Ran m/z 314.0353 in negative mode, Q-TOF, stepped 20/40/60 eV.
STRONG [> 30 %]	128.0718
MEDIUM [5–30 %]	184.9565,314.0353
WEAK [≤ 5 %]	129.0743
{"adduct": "[M-H]-", "candidate_formulas": "C14H15Cl2NO3 (-1.0 ppm), C10H7F6N3O2 (-5.3 ppm), C13H6FN5O4 (+7.0 ppm), C19H10NO2P (-7.4 ppm), C9H15ClFN3O4S (-9.5 ppm); 69 CHNOPSFCl formulas within 10 ppm", "formula": "C14H15Cl2NO3", "fragments": "184.9565 C8H3Cl2O-; 128.0718 C6H10NO2-", "name": "1-[2-(3,4-dichlorophenyl)acetyl]-3-methylpyrrolidine-3-carboxylic acid", "smiles": "CC1(C(=O)O)CCN(C(=O)Cc2ccc(Cl)c(Cl)c2)C1"}
